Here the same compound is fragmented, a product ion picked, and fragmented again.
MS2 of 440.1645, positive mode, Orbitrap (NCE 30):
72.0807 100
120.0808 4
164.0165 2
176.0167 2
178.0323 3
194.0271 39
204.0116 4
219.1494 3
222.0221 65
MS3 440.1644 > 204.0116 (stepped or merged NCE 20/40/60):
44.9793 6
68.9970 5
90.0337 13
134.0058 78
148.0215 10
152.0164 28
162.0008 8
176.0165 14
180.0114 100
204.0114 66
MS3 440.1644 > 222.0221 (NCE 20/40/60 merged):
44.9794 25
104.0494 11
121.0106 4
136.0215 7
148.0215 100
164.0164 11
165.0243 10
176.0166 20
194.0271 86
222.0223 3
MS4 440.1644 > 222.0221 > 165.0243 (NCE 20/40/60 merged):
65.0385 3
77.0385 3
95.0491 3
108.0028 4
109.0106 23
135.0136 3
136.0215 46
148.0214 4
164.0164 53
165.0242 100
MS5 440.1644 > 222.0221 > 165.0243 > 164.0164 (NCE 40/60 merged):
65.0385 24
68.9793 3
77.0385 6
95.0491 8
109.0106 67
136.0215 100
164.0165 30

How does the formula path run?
C23H26N3O4S+ -(C13H20N2O2)-> C10H6NO2S+
C23H26N3O4S+ -(C13H18N2O)-> C10H8NO3S+ -(C2HO2)-> C8H7NOS+ -(H)-> C8H6NOS+
{"adduct": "[M+H]+", "formula": "C23H25N3O4S", "smiles": "O=C(NC(Cc1ccccc1)C(=O)N1CCCC1)C(O)C(O)c1nc2ccccc2s1"}
